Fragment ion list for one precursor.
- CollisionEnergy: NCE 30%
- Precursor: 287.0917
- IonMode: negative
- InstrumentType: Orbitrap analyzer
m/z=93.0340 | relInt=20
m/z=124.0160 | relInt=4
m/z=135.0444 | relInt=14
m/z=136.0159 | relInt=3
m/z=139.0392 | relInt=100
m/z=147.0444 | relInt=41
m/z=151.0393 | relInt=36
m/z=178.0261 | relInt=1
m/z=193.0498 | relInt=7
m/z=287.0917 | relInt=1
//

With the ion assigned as [M-H]-, the free molecule has mass 287.0917 + 1.0073 = 288.0990.
For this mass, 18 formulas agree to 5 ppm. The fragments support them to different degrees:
C11H17ClN4O3 +0.2 ppm, 100%
C10H17N4O4P +0.8 ppm, 100%
C14H18F2O2S -2.0 ppm, 100%
C16H16O5 -2.8 ppm, 100%
Equal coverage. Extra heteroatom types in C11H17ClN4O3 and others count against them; C16H16O5 stands (-2.8 ppm, RDBE 9).
Interpretation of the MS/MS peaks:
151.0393 C8H7O3-, loss of C8H8O2
147.0444 C9H7O2-, loss of C7H8O3
139.0392 C7H7O3-, loss of C9H8O2
135.0444 C8H7O2-, loss of C8H8O3
93.0340 C6H5O-, loss of C10H10O4
Annotation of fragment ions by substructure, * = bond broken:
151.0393 *Cc1c(O)cc(O)cc1OC
147.0444 *CCC(=O)c1ccc(O)cc1
139.0392 *c1c(O)cc(O)cc1OC
135.0444 *CC(=O)c1ccc(O)cc1
Taken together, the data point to Loureirin D (C16H16O5; COc1cc(O)cc(O)c1CCC(=O)c1ccc(O)cc1).
Biosynthetic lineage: Shikimates and Phenylpropanoids; Flavonoids
From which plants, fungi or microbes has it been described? Dracaena cochinchinensis
